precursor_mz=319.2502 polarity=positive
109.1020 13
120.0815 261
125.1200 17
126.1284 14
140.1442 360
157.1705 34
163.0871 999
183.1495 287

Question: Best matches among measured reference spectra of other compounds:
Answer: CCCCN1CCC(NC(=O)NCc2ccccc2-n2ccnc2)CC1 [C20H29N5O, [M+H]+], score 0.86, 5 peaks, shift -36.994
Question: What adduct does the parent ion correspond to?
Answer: [M+H]+
Question: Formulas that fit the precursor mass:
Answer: C15H31FN4O2 (-0.6 ppm), C16H35N2O2P (-2.2 ppm), C18H30N4O (+3.0 ppm), C17H34O5 (+7.2 ppm); 8 CHNOPSFCl formulas within 10 ppm
Question: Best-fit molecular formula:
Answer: C18H30N4O
Question: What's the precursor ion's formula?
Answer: C18H31N4O+
Question: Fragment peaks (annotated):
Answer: 183.1495 C10H19N2O+, 163.0871 C9H11N2O+, 140.1442 C9H18N+
Question: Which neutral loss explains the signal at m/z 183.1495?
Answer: C8H12N2
Question: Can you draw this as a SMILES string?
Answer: Cc1cc(C)c(CNC(=O)NCC2N(C)CCCC2(C)C)cn1
Question: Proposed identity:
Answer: 1-[(4,6-dimethylpyridin-3-yl)methyl]-3-[(1,3,3-trimethylpiperidin-2-yl)methyl]urea
Question: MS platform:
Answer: Bruker timsTOF Pro 2
Question: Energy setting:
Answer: 40 eV
Question: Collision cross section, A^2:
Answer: 180.2
